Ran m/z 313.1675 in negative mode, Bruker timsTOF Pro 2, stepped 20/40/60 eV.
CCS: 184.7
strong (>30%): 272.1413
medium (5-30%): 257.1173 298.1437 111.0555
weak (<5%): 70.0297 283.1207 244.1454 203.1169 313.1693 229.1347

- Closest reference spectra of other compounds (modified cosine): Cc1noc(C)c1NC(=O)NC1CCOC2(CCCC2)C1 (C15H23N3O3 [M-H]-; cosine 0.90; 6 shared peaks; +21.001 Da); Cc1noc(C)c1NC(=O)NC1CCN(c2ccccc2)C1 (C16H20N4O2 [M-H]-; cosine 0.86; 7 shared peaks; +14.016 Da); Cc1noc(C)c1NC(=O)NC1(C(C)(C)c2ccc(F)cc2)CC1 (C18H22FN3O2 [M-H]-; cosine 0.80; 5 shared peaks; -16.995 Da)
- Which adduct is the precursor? [M-H]-
- Possible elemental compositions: C11H28Cl2N6 (-1.5 ppm), C17H22N4O2 (+1.6 ppm), C13H28ClFN2O3 (-7.9 ppm); 28 CHNOPSFCl formulas within 10 ppm
- Neutral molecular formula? C17H22N4O2
- Which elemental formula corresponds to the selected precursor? C17H21N4O2-
- Detected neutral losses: CH3 (a methyl radical) to 298.1437; C2H3N (acetonitrile) to 272.1413
- What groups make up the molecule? aniline nitrogen, urea, benzene ring, pyrrolidine
- Molecular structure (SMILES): Cc1noc(C)c1NC(=O)NCC1CCN(c2ccccc2)C1
